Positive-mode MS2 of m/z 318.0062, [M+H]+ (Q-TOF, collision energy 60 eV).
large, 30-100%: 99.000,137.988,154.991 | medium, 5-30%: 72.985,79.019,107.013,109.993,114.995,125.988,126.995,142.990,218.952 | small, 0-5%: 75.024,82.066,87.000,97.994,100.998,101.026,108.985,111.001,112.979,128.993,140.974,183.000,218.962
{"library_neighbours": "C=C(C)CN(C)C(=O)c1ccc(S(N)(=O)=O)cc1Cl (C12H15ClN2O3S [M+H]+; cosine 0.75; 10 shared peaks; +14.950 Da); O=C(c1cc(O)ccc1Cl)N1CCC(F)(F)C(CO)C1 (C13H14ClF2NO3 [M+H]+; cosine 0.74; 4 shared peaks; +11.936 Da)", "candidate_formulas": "C8H5F5N3O3P (+0.2 ppm), C9H8ClN5O4S (+1.2 ppm), C5H12ClF3N3O3PS (+3.7 ppm), C10HClFN9O (+4.0 ppm), C15H9ClNO3P (-6.1 ppm); 72 CHNOPSFCl formulas within 10 ppm", "formula": "C9H8ClN5O4S", "fragments": "218.952 C7H4ClO4S+; 126.995 C6H4ClO+", "smiles": "Cn1nnc(NS(=O)(=O)c2ccc(C(=O)O)c(Cl)c2)n1"}
